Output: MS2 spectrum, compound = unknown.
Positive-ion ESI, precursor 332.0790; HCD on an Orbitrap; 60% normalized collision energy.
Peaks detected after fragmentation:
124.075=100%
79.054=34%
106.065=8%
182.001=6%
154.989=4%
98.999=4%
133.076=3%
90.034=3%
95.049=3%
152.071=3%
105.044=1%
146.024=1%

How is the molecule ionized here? [M+H]+
Best-fit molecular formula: C16H14ClN3O3
Annotated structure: CCc1ccc(C(=O)NN=Cc2cc3c(cc2Cl)OCO3)nc1
